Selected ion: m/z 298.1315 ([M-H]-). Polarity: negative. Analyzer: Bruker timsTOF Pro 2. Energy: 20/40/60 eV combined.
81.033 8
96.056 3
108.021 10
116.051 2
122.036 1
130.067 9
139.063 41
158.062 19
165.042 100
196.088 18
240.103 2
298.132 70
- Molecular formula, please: C15H17N5O2
- Fragmentation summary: 165.042 C6H5N4O2-; 158.062 C10H8NO-; 139.063 C5H7N4O-; 130.067 C9H8N-; 108.021 C4H2N3O-
- Which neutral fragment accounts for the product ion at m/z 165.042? C9H11N
- Proposed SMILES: NC(=O)Cn1cc(NC(=O)N2CCc3ccccc3C2)cn1
